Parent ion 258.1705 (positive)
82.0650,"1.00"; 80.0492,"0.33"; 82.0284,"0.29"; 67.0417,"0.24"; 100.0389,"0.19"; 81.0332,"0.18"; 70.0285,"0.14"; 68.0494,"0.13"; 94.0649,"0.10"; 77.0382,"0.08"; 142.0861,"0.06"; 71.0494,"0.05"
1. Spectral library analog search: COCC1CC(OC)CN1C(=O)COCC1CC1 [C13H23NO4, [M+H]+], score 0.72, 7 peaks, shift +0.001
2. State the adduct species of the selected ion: [M+H]+
3. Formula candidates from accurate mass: C13H23NO4 (+2.0 ppm), C14H24FNS (+7.3 ppm), C11H20FN5O (-7.6 ppm); 4 CHNOPSFCl formulas within 10 ppm
4. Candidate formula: C13H23NO4
5. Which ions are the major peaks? 100.0389 C4H6NO2+; 82.0650 C5H8N+; 82.0284 C4H4NO+; 80.0492 C5H6N+; 67.0417 C4H5N+
6. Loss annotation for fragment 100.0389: C9H18O2
7. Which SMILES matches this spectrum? CCOC1CC(C(=O)N2CC(OC)CC2CO)C1
8. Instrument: Bruker timsTOF Pro 2
9. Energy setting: 60 eV
10. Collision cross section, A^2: 156.6
